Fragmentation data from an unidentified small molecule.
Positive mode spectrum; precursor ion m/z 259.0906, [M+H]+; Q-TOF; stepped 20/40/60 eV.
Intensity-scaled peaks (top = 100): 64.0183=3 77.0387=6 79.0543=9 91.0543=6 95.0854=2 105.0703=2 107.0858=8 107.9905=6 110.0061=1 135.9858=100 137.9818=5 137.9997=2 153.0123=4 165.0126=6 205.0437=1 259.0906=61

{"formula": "C14H14N2OS", "smiles": "N#Cc1ccsc1C(=O)N1CC2CC=CCC2C1", "name": "2-(2,3,3a,4,7,7a-hexahydro-1H-isoindole-2-carbonyl)thiophene-3-carbonitrile"}
